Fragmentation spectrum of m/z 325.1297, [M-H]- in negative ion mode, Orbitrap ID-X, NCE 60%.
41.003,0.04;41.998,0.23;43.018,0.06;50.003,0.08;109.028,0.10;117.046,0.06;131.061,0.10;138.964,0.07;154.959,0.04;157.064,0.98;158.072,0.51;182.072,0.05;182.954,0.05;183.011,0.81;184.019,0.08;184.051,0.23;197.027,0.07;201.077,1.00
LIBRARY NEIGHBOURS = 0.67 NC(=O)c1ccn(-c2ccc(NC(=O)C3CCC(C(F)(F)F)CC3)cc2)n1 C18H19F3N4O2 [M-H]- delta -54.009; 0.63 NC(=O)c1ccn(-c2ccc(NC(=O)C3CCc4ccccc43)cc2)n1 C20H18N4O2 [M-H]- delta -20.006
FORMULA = C17H18N4O3
SMILES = NC(=O)c1ccn(-c2ccc(NC(=O)C3CC4CCC3O4)cc2)n1
